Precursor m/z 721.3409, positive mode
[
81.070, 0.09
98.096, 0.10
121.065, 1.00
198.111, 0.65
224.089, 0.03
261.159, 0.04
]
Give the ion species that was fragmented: [2M+H]+
Deduce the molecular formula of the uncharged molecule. C17H23F3N2O3
RDBE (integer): 6
Molecular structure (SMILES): COc1ccc(CNC(=O)NC2CCCC(OCC(F)(F)F)C2)cc1
Instrument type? Bruker timsTOF Pro 2
CE: 60 eV
CCS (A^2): 266.2
